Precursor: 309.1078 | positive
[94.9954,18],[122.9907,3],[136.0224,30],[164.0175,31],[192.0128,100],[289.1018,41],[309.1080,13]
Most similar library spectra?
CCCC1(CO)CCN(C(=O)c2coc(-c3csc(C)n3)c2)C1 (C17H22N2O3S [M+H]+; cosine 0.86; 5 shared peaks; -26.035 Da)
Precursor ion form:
[M+H]+
Neutral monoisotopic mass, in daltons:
308.0995
Which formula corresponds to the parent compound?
C15H17FN2O2S
Which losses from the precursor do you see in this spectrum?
FH (hydrogen fluoride) to 289.1018
IHD?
8
Molecular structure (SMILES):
Cc1nc(-c2cc(C(=O)N3CCCC(C)(F)C3)co2)cs1
MS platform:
Bruker timsTOF Pro 2
Which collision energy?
20/40/60 eV combined
CCS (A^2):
172.7
